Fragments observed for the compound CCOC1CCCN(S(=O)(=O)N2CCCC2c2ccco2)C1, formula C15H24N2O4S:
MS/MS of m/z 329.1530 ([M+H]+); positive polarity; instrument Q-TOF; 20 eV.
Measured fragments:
261.1268 (1000) [C11H21N2O3S+]; 283.1115 (835) [C13H19N2O3S+]; 164.0384 (583) [C5H10NO3S+]; 121.0656 (576) [C8H9O+]; 192.0694 (357) [C7H14NO3S+]; 329.1535 (294) [C15H25N2O4S+]; 163.0544 (169); 215.0846 (147) [C9H15N2O2S+]; 126.0920 (143) [C7H12NO+]; 209.0958 (135) [C7H17N2O3S+]
